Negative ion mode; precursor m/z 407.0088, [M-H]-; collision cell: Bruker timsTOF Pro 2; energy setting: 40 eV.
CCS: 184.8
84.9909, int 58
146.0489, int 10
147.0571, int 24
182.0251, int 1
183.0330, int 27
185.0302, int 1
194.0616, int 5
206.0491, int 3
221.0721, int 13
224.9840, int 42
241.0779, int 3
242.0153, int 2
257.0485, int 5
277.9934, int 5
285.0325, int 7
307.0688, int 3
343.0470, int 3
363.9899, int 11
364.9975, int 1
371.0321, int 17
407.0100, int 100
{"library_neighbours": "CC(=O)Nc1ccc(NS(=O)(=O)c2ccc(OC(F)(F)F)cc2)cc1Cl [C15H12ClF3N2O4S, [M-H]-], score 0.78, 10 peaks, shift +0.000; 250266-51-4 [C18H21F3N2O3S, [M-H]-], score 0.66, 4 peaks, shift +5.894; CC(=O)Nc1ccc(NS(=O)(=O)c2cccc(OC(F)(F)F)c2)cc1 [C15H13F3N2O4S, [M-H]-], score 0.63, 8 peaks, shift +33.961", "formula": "C15H12ClF3N2O4S", "precursor_ion": "C15H11ClF3N2O4S-", "name": "N-{2-chloro-4-[3-(trifluoromethoxy)benzenesulfonamido]phenyl}acetamide", "smiles": "CC(=O)Nc1ccc(NS(=O)(=O)c2cccc(OC(F)(F)F)c2)cc1Cl"}
